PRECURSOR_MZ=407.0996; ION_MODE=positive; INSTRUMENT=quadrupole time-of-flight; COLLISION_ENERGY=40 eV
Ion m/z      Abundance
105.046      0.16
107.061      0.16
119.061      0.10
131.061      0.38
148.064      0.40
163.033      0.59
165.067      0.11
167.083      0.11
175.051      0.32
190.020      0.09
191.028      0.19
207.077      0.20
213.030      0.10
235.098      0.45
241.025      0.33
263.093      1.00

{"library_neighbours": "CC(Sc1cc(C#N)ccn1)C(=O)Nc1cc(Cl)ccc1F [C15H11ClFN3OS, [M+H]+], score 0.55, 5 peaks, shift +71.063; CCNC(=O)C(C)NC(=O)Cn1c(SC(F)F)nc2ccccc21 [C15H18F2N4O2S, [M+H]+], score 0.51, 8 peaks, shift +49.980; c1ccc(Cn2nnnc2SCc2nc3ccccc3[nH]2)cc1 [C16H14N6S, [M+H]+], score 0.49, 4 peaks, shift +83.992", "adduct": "[M+H]+", "formula": "C18H16F2N4O3S", "groups": "ester, amide, methoxy, thioether, benzene ring, pyridine, imidazole", "smiles": "COC(=O)C(NC(=O)Cn1c(SC(F)F)nc2ccccc21)c1ccccn1", "name": "methyl 2-(2-{2-[(difluoromethyl)sulfanyl]-1H-1,3-benzodiazol-1-yl}acetamido)-2-(pyridin-2-yl)acetate"}
